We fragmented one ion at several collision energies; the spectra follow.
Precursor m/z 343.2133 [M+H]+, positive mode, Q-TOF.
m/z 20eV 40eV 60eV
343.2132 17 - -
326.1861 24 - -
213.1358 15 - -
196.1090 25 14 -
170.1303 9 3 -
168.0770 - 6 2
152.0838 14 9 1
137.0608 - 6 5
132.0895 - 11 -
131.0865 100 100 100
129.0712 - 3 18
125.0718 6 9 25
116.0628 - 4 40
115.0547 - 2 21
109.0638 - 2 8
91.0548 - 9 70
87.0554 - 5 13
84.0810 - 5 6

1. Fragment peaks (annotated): 326.1861 C19H24N3O2+; 213.1358 C9H17N4O2+; 196.1090 C9H14N3O2+; 152.0838 C7H10N3O+; 131.0865 C10H11+; 129.0712 C10H9+; 125.0718 C6H9N2O+; 116.0628 C9H8+
2. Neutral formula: C19H26N4O2
3. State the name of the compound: N-[(2,3-dihydro-1H-inden-5-yl)methyl]-4-(2-oxoimidazolidin-1-yl)piperidine-1-carboxamide
4. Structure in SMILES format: N(Cc1ccc2c(c1)CCC2)C(=O)N1CCC(N2CCNC2=O)CC1
